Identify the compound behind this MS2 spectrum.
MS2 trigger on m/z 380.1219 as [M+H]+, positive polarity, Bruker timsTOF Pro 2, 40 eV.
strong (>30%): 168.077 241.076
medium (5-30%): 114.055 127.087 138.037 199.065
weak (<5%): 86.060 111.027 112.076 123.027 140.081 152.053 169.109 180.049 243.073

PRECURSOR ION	C16H22N5O2S2+
FRAGMENTS	241.076 C9H13N4O2S+; 199.065 C7H11N4OS+; 138.037 C7H8NS+
FORMULA	C16H21N5O2S2
RDBE	9
GROUPS	amide; aniline nitrogen; thioether; morpholine; thiophene
SMILES	Cn1c(SCC(=O)N2CCc3sccc3C2)nnc1N1CCOCC1
